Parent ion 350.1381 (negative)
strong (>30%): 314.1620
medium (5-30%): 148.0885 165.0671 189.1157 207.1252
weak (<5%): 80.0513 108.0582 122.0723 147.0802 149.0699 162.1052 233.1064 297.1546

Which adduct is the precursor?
[M+Cl]-
Candidate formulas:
C13H25ClF3N3 (-0.7 ppm), C16H21N5O2 (-2.6 ppm), C15H26ClN3O2 (-8.4 ppm), C19H25NOS (+9.6 ppm); 23 CHNOPSFCl formulas within 10 ppm
Elemental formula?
C16H21N5O2
Assigned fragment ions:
314.1620 C16H20N5O2-; 207.1252 C10H15N4O-; 165.0671 C8H9N2O2-; 148.0885 C8H10N3-; 80.0513 C5H6N-
Which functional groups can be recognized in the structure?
amide
Annotation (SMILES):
Cc1cc[nH]c1C(=O)NCC1CCC(c2nc(C3CC3)n[nH]2)O1
Which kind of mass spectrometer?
Bruker timsTOF Pro 2
Which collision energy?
20/40/60 eV combined
CCS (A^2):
262.6
